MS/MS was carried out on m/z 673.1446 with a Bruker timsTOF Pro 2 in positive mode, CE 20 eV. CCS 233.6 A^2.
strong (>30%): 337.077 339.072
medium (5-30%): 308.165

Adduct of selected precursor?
[2M+H]+
MONOISOTOPIC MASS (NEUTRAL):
336.0699
Top-ranked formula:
C16H17ClN2O2S
Assigned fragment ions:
337.077 C16H18ClN2O2S+
